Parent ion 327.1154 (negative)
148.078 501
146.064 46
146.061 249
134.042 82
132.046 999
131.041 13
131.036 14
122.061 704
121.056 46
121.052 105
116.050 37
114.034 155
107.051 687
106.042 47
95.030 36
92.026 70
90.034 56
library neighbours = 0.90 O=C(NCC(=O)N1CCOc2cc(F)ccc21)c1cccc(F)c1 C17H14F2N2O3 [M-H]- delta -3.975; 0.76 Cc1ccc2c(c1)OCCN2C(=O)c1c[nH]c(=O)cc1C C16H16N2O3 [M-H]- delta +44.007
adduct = [M-H]-
formula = C18H17FN2O3
fragments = 146.061 C9H8NO-; 134.042 C8H5FN-; 132.046 C8H6NO-; 122.061 C7H8NO-; 121.052 C7H7NO-; 114.034 C8H4N-; 92.026 C6H4O-; 90.034 C6H4N-
smiles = N1(C(=O)CNC(=O)c2cccc(F)c2)CCOc2cc(C)ccc21
instrument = Bruker timsTOF Pro 2
collision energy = 60 eV
ccs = 178.5
